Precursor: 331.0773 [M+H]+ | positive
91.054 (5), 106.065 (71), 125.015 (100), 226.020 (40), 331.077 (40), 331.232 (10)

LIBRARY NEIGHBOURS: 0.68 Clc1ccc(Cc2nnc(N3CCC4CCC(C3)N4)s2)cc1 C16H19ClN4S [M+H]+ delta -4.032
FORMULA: C16H15ClN4S
FRAGMENTS: 226.020 C9H9ClN3S+; 125.015 C7H6Cl+; 106.065 C7H8N+; 91.054 C7H7+
DIAGNOSTIC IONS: 125.015 = chlorobenzyl; 91.054 = benzyl/tropylium
SMILES: Clc1ccccc1CSc1nncn1NCc1ccccc1
INSTRUMENT: Orbitrap ID-X
COLLISION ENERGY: 20% (normalized)
